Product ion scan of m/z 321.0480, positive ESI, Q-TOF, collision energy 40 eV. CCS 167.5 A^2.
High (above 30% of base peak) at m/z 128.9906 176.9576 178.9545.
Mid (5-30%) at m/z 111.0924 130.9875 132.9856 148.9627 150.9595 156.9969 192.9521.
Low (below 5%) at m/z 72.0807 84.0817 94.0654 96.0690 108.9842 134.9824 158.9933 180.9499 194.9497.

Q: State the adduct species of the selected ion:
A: [M+H]+
Q: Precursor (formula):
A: C12H15ClFN2O3S+
Q: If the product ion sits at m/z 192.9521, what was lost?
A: C6H12N2O
Q: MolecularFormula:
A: C12H14ClFN2O3S
Q: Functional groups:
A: lactam; sulfonamide; benzene ring; aryl fluoride; aryl chloride
Q: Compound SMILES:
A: Clc1cc(S(=O)(=O)NC2C(=O)NCC2(C)C)ccc1F
